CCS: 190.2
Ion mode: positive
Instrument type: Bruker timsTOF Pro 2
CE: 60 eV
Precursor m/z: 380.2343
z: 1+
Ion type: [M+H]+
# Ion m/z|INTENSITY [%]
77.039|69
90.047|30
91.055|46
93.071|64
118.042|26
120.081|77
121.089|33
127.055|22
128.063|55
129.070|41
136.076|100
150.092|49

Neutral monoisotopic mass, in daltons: 379.2260
What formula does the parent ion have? C23H30N3O2+
Which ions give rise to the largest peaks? 150.092 C9H12NO+; 136.076 C8H10NO+; 129.070 C10H9+; 128.063 C10H8+; 120.081 C8H10N+; 93.071 C7H9+; 91.055 C7H7+; 77.039 C6H5+
Calculated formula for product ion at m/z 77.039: C6H5+
Telltale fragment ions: 91.055 = benzyl/tropylium; 77.039 = phenyl
Assigned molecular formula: C23H29N3O2
Connectivity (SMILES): c1(CN(Cc2ccc(C(=O)NC3CC3)cc2)C2CC2)ncc(C)c(OC)c1C
